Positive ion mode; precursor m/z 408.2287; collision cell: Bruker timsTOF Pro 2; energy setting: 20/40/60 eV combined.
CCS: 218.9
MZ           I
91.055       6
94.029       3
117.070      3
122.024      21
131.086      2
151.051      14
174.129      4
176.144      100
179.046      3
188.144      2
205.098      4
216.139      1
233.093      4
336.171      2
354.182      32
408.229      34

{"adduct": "[M+H]+", "formula": "C24H29N3O3", "smiles": "O=C(NCC(=O)N1CCC(Cc2ccccc2)CC1)c1ccnc(OC2CCC2)c1"}
